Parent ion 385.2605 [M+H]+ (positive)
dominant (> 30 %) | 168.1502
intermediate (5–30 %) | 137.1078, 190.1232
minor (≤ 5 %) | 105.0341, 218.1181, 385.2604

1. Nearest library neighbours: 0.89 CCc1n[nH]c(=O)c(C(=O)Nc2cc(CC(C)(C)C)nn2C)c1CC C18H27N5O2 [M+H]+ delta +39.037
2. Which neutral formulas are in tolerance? C15H32N10S (0.0 ppm), C22H32N4O2 (+1.8 ppm), C18H37FO7 (+2.3 ppm), C17H32F4N4O (+5.2 ppm), C22H37FO2S (+8.8 ppm); 38 CHNOPSFCl formulas within 10 ppm
3. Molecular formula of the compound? C22H32N4O2
4. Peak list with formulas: 218.1181 C13H16NO2+, 190.1232 C12H16NO+, 168.1502 C9H18N3+, 137.1078 C8H13N2+
5. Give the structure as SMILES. CCC(C)C(NC(=O)c1ccccc1)C(=O)N(C)Cc1cc(C(C)(C)C)[nH]n1
6. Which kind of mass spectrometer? Bruker timsTOF Pro 2
7. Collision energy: 20 eV
8. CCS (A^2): 202.4
